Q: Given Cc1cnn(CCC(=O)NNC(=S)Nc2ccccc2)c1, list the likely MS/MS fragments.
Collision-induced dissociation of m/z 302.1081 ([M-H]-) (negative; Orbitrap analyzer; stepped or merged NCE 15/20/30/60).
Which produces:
57.9752 = 3 [CNS-]
81.0453 = 80 [C4H5N2-]
85.0403 = 3 [C3H5N2O-]
117.0455 = 100 [C7H5N2-]
132.0560 = 2 [C7H6N3-]
167.0933 = 55 [C7H11N4O-]
186.0671 = 6
209.0493 = 3 [C8H9N4OS-]
268.1196 = 83
302.1068 = 35 [C14H16N5OS-]
